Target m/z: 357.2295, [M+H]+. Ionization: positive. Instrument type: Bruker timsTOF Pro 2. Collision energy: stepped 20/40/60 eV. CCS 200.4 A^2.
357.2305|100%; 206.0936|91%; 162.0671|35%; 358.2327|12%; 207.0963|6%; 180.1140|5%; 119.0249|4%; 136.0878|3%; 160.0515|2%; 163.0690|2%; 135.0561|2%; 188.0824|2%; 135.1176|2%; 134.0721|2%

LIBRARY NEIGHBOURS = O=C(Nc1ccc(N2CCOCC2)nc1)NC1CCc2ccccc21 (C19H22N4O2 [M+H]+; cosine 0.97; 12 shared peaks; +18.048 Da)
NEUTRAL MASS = 356.2212
FORMULA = C20H28N4O2
PRECURSOR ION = C20H29N4O2+
FRAGMENTS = 206.0936 C10H12N3O2+, 180.1140 C9H14N3O+, 162.0671 C8H8N3O+, 136.0878 C7H10N3+, 119.0249 C6H3N2O+
SMILES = O=C(Nc1ccc(N2CCOCC2)nc1)NC12CC3CC(CC(C3)C1)C2
